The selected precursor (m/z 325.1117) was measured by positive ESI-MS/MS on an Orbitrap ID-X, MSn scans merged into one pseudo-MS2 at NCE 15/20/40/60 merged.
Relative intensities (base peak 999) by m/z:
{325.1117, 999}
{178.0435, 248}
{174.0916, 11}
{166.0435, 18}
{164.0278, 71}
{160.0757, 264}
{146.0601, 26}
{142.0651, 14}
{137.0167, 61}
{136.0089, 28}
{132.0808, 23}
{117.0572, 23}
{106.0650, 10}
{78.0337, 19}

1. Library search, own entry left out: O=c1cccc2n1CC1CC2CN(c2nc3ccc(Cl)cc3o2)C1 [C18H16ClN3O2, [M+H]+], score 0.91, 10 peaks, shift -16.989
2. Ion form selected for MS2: [M+H]+
3. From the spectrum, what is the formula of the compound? C17H16N4OS
4. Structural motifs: pyridine, piperidine, thiazole
5. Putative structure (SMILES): O=c1cccc2n1CC1CC2CN(c2nc3cnccc3s2)C1
